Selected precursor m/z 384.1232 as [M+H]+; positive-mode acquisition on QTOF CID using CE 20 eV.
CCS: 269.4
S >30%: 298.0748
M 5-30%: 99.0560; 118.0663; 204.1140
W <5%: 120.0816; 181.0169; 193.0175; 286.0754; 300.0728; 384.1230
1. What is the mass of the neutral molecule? 383.1149
2. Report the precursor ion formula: C19H19ClN5O2+
3. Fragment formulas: 298.0748 C16H13ClN3O+, 204.1140 C11H14N3O+, 118.0663 C8H8N+, 99.0560 C4H7N2O+
4. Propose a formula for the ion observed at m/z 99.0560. C4H7N2O+
5. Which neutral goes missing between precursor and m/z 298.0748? C3H6N2O
6. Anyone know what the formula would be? C19H18ClN5O2
7. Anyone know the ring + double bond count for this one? 13
8. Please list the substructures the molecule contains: aniline nitrogen, urea, benzene ring, aryl chloride
9. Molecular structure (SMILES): O=C1NCCN1Cc1ccccc1NCc1nnc(-c2ccc(Cl)cc2)o1
